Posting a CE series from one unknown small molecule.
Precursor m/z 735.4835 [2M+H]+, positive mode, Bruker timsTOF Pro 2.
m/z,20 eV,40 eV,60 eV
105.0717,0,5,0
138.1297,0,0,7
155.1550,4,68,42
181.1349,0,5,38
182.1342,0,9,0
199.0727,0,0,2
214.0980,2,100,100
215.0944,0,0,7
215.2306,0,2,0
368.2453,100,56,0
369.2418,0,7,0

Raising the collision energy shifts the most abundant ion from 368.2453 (C21H30N5O+) to 214.0980 (C12H12N3O+).
1. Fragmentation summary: 368.2453 C21H30N5O+; 214.0980 C12H12N3O+; 181.1349 C10H17N2O+; 155.1550 C9H19N2+
2. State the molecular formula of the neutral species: C21H29N5O
3. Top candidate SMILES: Cc1ccc(-n2cc(NC(=O)N3CCC(C4CCNC4)CC3)cn2)c(C)c1
